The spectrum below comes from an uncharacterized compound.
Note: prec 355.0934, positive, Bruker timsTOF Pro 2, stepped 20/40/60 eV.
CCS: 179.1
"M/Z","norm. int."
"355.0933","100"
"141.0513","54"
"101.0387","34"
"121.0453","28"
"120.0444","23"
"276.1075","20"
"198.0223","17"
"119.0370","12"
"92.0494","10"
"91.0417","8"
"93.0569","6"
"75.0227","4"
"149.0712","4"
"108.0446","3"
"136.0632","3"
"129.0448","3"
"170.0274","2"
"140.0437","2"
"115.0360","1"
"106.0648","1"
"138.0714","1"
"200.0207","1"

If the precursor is [M+H]+, then M = 355.0934 - 1.0073 = 354.0861 Da.
Accurate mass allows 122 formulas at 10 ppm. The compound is C16H16F2N2O3S (+3.3 ppm, 9 rings plus double bonds).
Fragment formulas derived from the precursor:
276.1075 C15H14F2N2O+, loss of CH3O2S
198.0223 C8H8NO3S+, loss of C8H9F2N
141.0513 C8H7F2+, loss of C8H10N2O3S
121.0453 C8H6F+, loss of C8H11FN2O3S
120.0444 C7H6NO+, loss of C9H11F2NO2S
119.0370 C7H5NO+, loss of C9H12F2NO2S
101.0387 C8H5+, loss of C8H12F2N2O3S
92.0494 C6H6N+, loss of C10H11F2NO3S
91.0417 C6H5N+, loss of C10H12F2NO3S
Here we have N-[2-(2,6-difluorophenyl)ethyl]-3-methanesulfonamidobenzamide, C16H16F2N2O3S, whose SMILES is CS(=O)(=O)Nc1cccc(C(=O)NCCc2c(F)cccc2F)c1.
